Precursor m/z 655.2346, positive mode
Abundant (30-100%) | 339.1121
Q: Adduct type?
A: [2M+Na]+
Q: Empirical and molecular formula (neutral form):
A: C17H17FN2O3
Q: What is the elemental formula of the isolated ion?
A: C34H34F2N4NaO6+
Q: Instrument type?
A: Bruker timsTOF Pro 2
Q: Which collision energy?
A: 40 eV
Q: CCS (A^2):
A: 242.9
